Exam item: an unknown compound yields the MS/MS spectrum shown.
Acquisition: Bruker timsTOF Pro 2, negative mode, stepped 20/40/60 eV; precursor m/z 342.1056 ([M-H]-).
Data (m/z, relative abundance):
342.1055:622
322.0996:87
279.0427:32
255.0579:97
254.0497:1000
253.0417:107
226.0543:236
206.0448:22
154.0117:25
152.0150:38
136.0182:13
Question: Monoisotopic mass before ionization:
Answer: 343.1132
Question: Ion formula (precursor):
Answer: C18H14F2N3O2-
Question: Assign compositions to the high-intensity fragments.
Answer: 322.0996 C18H13FN3O2-
Question: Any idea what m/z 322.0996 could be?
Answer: C18H13FN3O2-
Question: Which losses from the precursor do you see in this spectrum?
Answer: FH (hydrogen fluoride) to 322.0996
Question: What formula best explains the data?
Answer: C18H15F2N3O2
Question: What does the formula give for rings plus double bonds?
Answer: 12
Question: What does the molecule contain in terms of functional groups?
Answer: amide; benzene ring; aryl fluoride
Question: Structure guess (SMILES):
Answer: Fc1ccc(NC(=O)c2ccccc2-c2nc(C(C)C)no2)c(F)c1
Question: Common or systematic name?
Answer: N-(2,4-difluorophenyl)-2-[3-(propan-2-yl)-1,2,4-oxadiazol-5-yl]benzamide
